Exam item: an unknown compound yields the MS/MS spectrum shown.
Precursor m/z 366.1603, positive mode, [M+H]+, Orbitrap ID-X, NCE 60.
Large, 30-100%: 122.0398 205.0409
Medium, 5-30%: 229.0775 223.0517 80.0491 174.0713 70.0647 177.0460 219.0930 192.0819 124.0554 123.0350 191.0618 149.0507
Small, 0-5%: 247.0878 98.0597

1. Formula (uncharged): C21H20FN3O2
2. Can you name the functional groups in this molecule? amide; benzene ring; pyrazole; aryl fluoride
3. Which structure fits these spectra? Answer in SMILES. CCCOc1cn(-c2ccc(F)cc2)nc1C(=O)N1CCc2ccccc21
